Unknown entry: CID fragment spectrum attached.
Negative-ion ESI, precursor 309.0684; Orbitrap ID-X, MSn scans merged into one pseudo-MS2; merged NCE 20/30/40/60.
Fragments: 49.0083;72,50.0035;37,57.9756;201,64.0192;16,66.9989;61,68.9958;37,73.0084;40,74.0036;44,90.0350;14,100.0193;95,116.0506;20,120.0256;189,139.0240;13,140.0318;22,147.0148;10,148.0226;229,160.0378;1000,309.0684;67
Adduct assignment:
[M-H]-
Molecule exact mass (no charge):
310.0752
Give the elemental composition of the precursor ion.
C15H12F3N2S-
Neutral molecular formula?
C15H13F3N2S
Structure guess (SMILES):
FC(F)(F)c1cccc(NC(=S)NCc2ccccc2)c1
